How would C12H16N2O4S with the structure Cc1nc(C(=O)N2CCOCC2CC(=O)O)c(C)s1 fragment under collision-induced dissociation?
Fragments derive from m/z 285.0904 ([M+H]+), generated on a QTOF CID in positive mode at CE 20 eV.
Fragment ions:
{"mass": [86.0607,140.0172,158.0279,183.0595,225.0701,267.0808,285.0913],
 "rel_int": [28,999,234,472,422,83,287],
 "label": ["C4H8NO+","C6H6NOS+","","C8H11N2OS+","C10H13N2O2S+","C12H15N2O3S+","C12H17N2O4S+"]}
